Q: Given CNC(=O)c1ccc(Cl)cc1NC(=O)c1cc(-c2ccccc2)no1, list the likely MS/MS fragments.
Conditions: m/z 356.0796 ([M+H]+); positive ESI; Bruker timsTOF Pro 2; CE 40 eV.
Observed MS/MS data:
ProductMz  RelativeIntensity [%]  Annotation
77.0397  9  C6H5+
116.0499  9  C8H6N+
132.0447  48  C8H6NO+
144.0450  100  C9H6NO+
179.9854  14  C8H3ClNO2+
182.0008  28  C8H5ClNO2+
262.0740  5
269.0483  16  C15H10ClN2O+
CCS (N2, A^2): 269.0
